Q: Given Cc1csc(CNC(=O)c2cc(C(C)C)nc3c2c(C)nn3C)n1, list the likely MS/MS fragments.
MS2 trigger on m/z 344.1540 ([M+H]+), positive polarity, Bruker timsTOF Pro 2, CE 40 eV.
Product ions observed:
- major, above 30% of base peak: 188.1189 [C11H14N3+]
- moderate, 5-30%: 112.0221 [C5H6NS+]	146.0720 [C8H8N3+]	216.1139 [C12H14N3O+]	245.1404 [C13H17N4O+]
- minor, below 5%: 100.0224 [C4H6NS+]	173.0946	326.1441 [C17H20N5S+]
Ion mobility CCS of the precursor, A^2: 188.9
